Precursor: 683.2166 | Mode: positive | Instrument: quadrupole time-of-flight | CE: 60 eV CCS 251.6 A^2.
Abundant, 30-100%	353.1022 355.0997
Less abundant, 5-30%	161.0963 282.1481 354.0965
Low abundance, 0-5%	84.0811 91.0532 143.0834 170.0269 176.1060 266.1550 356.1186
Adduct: [2M+Na]+
Formula: C18H19ClN2O2
Precursor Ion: C36H38Cl2N4NaO4+
Fragments: 353.1022 C18H19ClN2NaO2+
Groups: amide; benzene ring; aryl chloride
Smiles: Cc1cccc(C(=O)NCCC(=O)NCc2ccccc2Cl)c1
Name: N-[(2-chlorophenyl)methyl]-3-[(3-methylphenyl)formamido]propanamide
